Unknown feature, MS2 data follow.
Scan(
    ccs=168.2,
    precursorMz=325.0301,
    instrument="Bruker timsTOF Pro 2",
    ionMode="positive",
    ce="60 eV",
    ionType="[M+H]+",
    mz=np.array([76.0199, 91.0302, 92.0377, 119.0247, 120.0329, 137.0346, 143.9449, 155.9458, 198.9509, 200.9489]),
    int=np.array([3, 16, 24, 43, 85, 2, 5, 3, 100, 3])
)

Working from [M+H]+: M = 325.0301 - 1.0073 = 324.0228 Da.
Allowing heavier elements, C12H13BrN4O2 fits at +2.0 ppm (RDBE 8).
Observed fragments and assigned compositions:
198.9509 C6H4BrN2O+, loss of C6H10N2O
155.9458 C5H3BrN+, loss of C7H11N3O2
120.0329 C6H4N2O+, loss of C6H10BrN2O
119.0247 C6H3N2O+, loss of C6H11BrN2O
92.0377 C5H4N2+, loss of C7H10BrN2O2
91.0302 C5H3N2+, loss of C7H11BrN2O2
76.0199 C5H2N+, loss of C7H12BrN3O2
Candidate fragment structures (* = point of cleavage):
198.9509 *C(=O)Nc1cncc(Br)c1
155.9458 *c1cncc(Br)c1
120.0329 *C(=O)Nc1cncc(*)c1
119.0247 *C(=O)Nc1cncc(*)c1
It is N'-(5-bromopyridin-3-yl)-N-(1-cyanopropan-2-yl)-N-methylethanediamide, C12H13BrN4O2; SMILES string CC(CC#N)N(C)C(=O)C(=O)Nc1cncc(Br)c1.
Stereochemistry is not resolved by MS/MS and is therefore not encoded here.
